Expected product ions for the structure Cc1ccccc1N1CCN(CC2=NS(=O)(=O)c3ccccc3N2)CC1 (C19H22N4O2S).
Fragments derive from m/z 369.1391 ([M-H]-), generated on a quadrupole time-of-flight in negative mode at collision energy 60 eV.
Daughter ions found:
strong (>30%): 194.0153 130.0538
medium (5-30%): 222.0342 165.9968 122.0068 117.0459 116.0379 107.0377
CCS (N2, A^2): 192.5
